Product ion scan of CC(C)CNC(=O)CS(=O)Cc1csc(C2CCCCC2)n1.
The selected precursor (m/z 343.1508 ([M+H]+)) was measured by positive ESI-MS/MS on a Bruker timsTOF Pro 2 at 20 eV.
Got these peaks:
146.0637=3 / 180.0845=80 / 198.0952=16 / 325.1407=100 / 343.1514=9
